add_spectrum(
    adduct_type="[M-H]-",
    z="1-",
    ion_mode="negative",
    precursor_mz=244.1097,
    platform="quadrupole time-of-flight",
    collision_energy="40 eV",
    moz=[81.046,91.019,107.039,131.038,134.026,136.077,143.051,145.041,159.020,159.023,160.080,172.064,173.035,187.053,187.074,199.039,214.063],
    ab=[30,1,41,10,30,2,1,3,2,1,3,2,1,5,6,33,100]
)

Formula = C13H15N3O2
Fragments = 214.063 C11H8N3O2-, 199.039 C10H5N3O2-, 187.053 C10H7N2O2-, 134.026 C7H4NO2-, 131.038 C8H5NO-, 107.039 C6H5NO-, 81.046 C4H5N2-
Groups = amide; benzene ring; pyrazole
Smiles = CCOc1cccc(NC(=O)c2cc(C)n[nH]2)c1
